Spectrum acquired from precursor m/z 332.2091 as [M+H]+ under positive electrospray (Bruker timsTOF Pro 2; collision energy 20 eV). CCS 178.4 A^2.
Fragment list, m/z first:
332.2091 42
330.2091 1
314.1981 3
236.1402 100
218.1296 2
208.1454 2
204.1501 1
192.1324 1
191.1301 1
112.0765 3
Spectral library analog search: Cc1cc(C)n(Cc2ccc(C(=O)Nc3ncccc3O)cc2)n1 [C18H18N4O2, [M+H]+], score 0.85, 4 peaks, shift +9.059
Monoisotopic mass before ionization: 331.2008
What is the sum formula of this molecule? C17H25N5O2
Formula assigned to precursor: C17H26N5O2+
What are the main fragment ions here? 314.1981 C17H24N5O+, 236.1402 C12H18N3O2+
Canonical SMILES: C1CCC(O)(Cc2nc(C3CC3)no2)CN1CCc1ccnn1C
